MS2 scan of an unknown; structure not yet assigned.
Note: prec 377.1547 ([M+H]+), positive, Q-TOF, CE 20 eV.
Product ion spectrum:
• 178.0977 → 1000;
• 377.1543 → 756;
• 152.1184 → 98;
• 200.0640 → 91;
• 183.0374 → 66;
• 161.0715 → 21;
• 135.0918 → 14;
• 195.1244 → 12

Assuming [M+H]+, what neutral mass results? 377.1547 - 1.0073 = 376.1474 Da.
Accurate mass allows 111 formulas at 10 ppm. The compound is C19H22ClFN4O (+2.1 ppm, 10 rings plus double bonds).
Fragment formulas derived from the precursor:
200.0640 C10H12ClFN+, loss of C9H11N3O
183.0374 C10H9ClF+, loss of C9H14N4O
178.0977 C9H12N3O+, loss of C10H11ClFN
152.1184 C8H14N3+, loss of C11H9ClFNO
Structural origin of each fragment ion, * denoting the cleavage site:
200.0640 *NCC1(c2ccc(F)cc2Cl)CC1
183.0374 *CC1(c2ccc(F)cc2Cl)CC1
178.0977 *C(=O)N1CCCC(c2ccn[nH]2)C1
152.1184 *N1CCCC(c2ccn[nH]2)C1
The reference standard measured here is N-{[1-(2-chloro-4-fluorophenyl)cyclopropyl]methyl}-3-(1H-pyrazol-5-yl)piperidine-1-carboxamide, C19H22ClFN4O, O=C(NCC1(c2ccc(F)cc2Cl)CC1)N1CCCC(c2ccn[nH]2)C1.
